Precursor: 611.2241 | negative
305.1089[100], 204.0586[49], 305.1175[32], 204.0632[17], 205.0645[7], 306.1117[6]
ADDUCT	[2M-H]-
NEUTRAL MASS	306.1150
FORMULA	C14H18N4O2S
INSTRUMENT	Bruker timsTOF Pro 2
COLLISION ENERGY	20/40/60 eV combined
CCS	266.8
